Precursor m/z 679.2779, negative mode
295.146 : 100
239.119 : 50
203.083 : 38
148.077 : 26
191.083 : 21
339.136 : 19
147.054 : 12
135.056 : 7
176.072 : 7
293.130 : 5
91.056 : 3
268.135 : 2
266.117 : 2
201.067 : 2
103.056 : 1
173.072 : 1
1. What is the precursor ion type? [2M-H]-
2. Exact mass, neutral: 340.1423
3. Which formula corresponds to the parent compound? C19H20N2O4
4. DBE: 11
5. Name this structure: 3-phenyl-2-[(3-propanamidophenyl)formamido]propanoic acid
6. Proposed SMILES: CCC(=O)Nc1cccc(C(=O)NC(Cc2ccccc2)C(=O)O)c1
7. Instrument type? Bruker timsTOF Pro 2
8. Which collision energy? 60 eV
9. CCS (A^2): 252.1
